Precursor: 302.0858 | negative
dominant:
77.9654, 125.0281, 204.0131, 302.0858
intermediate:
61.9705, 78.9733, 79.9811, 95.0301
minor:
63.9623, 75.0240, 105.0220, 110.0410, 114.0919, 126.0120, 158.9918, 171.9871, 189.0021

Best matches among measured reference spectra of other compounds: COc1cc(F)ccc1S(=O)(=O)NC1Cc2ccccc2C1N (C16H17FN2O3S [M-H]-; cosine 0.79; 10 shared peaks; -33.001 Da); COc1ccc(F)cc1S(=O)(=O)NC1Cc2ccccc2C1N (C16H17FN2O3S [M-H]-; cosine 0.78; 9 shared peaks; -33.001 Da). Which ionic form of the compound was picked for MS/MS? [M-H]-. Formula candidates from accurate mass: C9H17N7OS2 (-1.7 ppm), C13H18FNO4S (-3.2 ppm), C11H12F3N5O2 (-4.1 ppm); 23 CHNOPSFCl formulas within 5 ppm. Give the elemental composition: C13H18FNO4S. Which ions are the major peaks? 204.0131 C7H7FNO3S-; 95.0301 C6H4F-; 79.9811 H2NO2S-; 78.9733 HNO2S-; 77.9654 NO2S-. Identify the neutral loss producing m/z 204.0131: C6H10O. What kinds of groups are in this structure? alcohol, methoxy, sulfonamide, benzene ring, aryl fluoride. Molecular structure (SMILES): COc1ccc(F)cc1S(=O)(=O)NCC1(O)CCCC1. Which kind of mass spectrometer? Orbitrap ID-X, MSn scans merged into one pseudo-MS2. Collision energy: NCE 20/40/45/60 merged.
